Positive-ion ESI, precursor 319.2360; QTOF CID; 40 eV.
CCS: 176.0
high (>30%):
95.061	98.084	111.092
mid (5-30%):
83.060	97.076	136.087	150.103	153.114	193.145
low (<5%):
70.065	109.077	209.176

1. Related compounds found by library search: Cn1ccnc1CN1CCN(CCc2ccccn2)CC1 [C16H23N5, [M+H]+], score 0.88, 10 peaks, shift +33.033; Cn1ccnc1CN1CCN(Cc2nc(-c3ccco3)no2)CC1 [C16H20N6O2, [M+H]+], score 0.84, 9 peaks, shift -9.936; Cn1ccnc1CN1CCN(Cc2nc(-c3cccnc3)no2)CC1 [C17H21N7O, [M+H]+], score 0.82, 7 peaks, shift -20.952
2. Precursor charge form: [M+H]+
3. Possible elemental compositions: C12H27FN8O (-1.5 ppm), C15H26N8 (+2.1 ppm), C14H31ClN6 (-3.6 ppm); 8 CHNOPSFCl formulas within 10 ppm
4. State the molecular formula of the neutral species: C15H26N8
5. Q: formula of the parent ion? C15H27N8+
6. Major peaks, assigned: 193.145 C10H17N4+; 153.114 C7H13N4+; 111.092 C6H11N2+; 98.084 C5H10N2+; 95.061 C5H7N2+
7. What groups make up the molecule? tertiary amine, piperazine, imidazole
8. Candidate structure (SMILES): CCCCn1nnnc1CN1CCN(Cc2nccn2C)CC1
9. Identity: 1-[(1-butyl-1H-1,2,3,4-tetrazol-5-yl)methyl]-4-[(1-methyl-1H-imidazol-2-yl)methyl]piperazine
